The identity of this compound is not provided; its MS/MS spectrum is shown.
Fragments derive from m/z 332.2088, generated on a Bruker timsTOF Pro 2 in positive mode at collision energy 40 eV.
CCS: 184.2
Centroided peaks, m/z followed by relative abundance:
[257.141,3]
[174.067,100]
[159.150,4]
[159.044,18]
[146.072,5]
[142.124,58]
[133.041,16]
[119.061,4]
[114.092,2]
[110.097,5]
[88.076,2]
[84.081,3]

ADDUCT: [M+H]+
NEUTRAL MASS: 331.2008
PRECURSOR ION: C17H26N5O2+
FRAGMENTS: 174.067 C9H8N3O+, 142.124 C8H16NO+, 133.041 C7H5N2O+
DIAGNOSTIC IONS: 84.081 = tetrahydropyridinium (piperidine type)
FORMULA: C17H25N5O2
RDBE: 8
GROUPS: amide; methoxy; tertiary amine; piperidine; pyrazole
SMILES: COCCN1CCCC(NC(=O)c2c[nH]cc2-c2cnn(C)c2)C1
